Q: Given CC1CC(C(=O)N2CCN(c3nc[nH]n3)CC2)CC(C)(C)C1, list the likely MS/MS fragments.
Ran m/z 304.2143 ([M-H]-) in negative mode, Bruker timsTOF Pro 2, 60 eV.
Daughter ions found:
30-100%: [109.0517]
5-30%: [67.0286 / 82.0273 / 108.0431 / 119.0354 / 152.0928]
Collision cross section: 202.1
